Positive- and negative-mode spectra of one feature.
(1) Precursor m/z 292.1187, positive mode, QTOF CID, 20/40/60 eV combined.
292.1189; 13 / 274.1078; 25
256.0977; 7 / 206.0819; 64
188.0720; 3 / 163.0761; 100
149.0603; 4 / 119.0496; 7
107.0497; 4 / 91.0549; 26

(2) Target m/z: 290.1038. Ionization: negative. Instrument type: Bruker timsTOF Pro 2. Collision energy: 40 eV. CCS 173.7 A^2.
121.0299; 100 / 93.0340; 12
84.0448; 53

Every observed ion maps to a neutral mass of 291.1114 from 292.1187 as [M+H]+; 291.1111 from 290.1038 as [M-H]-.
MolecularFormula: C15H17NO5
Give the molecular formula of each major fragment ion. from the [M+H]+ precursor, 274.1078 C15H16NO4+; 206.0819 C11H12NO3+; 163.0761 C10H11O2+; 119.0496 C8H7O+; 91.0549 C7H7+
Structure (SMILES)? O=C(O)C1(C(=O)NCCc2ccc3c(c2)OCCO3)CC1
Can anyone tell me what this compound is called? 1-{[2-(2,3-dihydro-1,4-benzodioxin-6-yl)ethyl]carbamoyl}cyclopropane-1-carboxylic acid
